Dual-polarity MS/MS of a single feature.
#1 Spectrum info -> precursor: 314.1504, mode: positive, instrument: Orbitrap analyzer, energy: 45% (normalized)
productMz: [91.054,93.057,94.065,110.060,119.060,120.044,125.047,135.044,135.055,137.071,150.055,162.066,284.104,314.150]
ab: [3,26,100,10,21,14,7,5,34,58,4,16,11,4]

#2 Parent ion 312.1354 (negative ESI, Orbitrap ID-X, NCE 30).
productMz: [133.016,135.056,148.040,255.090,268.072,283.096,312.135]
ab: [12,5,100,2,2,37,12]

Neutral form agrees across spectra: 313.1431 from 314.1504 as [M+H]+; 313.1427 from 312.1354 as [M-H]-.
FORMULA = C17H19N3O3
FRAGMENTS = from the [M-H]- precursor, 283.096 C15H13N3O3-, 148.040 C8H6NO2-, 135.056 C7H7N2O-
SMILES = CCOc1ccc(C=NNC(=O)c2ccc(C)nc2)cc1OC
